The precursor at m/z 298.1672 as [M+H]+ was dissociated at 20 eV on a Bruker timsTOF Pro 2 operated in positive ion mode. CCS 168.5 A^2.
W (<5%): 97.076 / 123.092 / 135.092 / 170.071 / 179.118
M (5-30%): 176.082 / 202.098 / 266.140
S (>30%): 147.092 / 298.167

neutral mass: 297.1590
precursor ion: C16H20N5O+
fragments: 266.140 C15H16N5+, 202.098 C11H12N3O+, 176.082 C9H10N3O+, 147.092 C9H11N2+, 123.092 C7H11N2+
neutral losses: CH4O (methanol) to 266.140
formula: C16H19N5O
rdbe: 10
groups: methoxy; aniline nitrogen; nitrile; pyridine; pyrrolidine; imidazole
smiles: COC1CC(c2nc(C)c(C)[nH]2)N(c2ncccc2C#N)C1
